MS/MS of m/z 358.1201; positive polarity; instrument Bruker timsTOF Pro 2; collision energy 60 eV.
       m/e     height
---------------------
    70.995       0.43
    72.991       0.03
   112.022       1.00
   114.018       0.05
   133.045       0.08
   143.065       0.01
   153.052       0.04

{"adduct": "[M+H]+", "neutral_mass": "357.1123", "fragments": "133.045 C9H6F+, 112.022 C5H6NS+", "formula": "C16H18F3N3OS", "smiles": "Cc1nc(CN(C)C(=O)NC(C)c2cccc(C(F)(F)F)c2)cs1", "name": "3-methyl-3-[(2-methyl-1,3-thiazol-4-yl)methyl]-1-{1-[3-(trifluoromethyl)phenyl]ethyl}urea"}
